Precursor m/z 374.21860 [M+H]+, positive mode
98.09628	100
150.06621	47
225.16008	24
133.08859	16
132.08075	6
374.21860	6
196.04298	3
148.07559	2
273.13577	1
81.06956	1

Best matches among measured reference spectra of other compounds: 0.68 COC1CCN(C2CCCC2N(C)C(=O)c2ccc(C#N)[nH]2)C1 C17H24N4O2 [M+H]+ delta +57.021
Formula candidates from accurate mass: C19H27N5O3 (-0.2 ppm), C19H35NO2S2 (+1.1 ppm), C15H31F3N3O2P (+1.9 ppm), C16H28FN5O4 (-3.2 ppm), C19H30ClF2N3 (+4.5 ppm); 22 CHNOPSFCl formulas within 5 ppm
Suggest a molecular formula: C19H27N5O3
What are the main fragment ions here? 225.16008 C12H21N2O2+, 150.06621 C7H8N3O+, 98.09628 C6H12N+
Which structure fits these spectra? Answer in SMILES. Cc1cn2nc(OCC3CCN(C(=O)NCC4CCCO4)CC3)ccc2n1
Assigned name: 4-[({2-methylimidazo[1,2-b]pyridazin-6-yl}oxy)methyl]-N-[(oxolan-2-yl)methyl]piperidine-1-carboxamide
Instrument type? Orbitrap ID-X
Energy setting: stepped or merged NCE 20/30/60
